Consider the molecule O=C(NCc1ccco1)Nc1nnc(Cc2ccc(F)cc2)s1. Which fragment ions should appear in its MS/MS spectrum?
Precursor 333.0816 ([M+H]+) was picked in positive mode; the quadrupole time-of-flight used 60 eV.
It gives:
[
[109.045,100] [C7H6F+]
[114.012,26] [C3H4N3S+]
[81.034,21] [C5H5O+]
[75.001,11]
[83.029,9]
[85.970,7]
[139.992,3]
]
CCS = 178.2
